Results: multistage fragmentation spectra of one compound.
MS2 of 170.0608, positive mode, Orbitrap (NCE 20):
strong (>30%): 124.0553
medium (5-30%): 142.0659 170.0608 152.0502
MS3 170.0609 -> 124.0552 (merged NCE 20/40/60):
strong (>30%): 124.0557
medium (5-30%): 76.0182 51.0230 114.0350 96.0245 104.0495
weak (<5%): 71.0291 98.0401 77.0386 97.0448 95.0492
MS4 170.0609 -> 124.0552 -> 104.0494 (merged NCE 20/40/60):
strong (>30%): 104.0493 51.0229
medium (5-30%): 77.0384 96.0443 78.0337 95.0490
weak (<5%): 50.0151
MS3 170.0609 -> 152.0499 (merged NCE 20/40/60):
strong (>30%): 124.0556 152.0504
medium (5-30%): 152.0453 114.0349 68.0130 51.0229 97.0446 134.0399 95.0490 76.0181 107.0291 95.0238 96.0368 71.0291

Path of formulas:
C8H9FNO2+ -(CH2O2)-> C7H7FN+ -(FH)-> C7H6N+
C8H9FNO2+ -(H2O)-> C8H7FNO+
Adduct	[M+H]+
Formula	C8H8FNO2
Smiles	CC(C(=O)O)c1ncccc1F
Name	potassium 2-(3-fluoropyridin-2-yl)propanoate
